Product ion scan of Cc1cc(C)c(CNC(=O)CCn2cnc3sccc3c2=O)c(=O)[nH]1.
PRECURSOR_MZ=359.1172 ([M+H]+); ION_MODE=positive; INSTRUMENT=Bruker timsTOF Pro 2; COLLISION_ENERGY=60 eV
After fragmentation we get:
- +++ [> 30 %]: 108.081, 136.076
- ++ [5–30 %]: 92.050, 93.058, 106.065, 107.073, 124.076, 153.012
- + [≤ 5 %]: 79.054, 80.050, 81.070, 91.055
CCS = 174.8
